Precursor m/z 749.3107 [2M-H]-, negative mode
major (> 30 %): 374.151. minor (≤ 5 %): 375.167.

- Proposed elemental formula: C22H21N3O3
- MS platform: Bruker timsTOF Pro 2
- Which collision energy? 20 eV
- CCS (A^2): 260.6
